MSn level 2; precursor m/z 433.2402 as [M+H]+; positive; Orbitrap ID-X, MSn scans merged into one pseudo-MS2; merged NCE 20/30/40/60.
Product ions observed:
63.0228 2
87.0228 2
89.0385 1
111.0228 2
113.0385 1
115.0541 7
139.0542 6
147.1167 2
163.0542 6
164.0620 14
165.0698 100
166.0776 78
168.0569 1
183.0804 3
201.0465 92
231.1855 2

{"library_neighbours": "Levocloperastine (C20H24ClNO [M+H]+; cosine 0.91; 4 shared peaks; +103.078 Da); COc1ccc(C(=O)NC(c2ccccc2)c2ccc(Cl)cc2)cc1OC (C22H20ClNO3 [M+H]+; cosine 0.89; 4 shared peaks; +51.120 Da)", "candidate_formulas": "C28H33ClN2 (-0.7 ppm), C13H28F4N10O2 (-0.8 ppm), C20H39F3O2S2 (-3.3 ppm), C19H26F2N10 (+4.5 ppm); 57 CHNOPSFCl formulas within 5 ppm", "formula": "C28H33ClN2", "precursor_ion": "C28H34ClN2+", "rdbe": "13", "class": "Benzenoids > Benzene and substituted derivatives > Diphenylmethanes", "smiles": "c1(C(c2ccccc2)N2CCN(Cc3ccc(C(C)(C)C)cc3)CC2)ccc(Cl)cc1", "name": "Buclizine"}
